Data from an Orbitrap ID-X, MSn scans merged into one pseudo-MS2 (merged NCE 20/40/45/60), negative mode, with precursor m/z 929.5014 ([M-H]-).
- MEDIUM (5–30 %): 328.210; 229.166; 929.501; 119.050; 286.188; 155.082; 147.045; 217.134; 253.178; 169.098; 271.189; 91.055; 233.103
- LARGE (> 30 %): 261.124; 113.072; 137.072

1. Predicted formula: C46H66N12O9
2. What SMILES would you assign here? CCC(C)C(NC(=O)C(Cc1ccc(O)cc1)NC(=O)C(NC(=O)C(N)CCCN=C(N)N)C(C)C)C(=O)NC(Cc1cnc[nH]1)C(=O)N1CCCC1C(=O)NC(Cc1ccccc1)C(=O)O
3. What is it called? Angiotensin iii
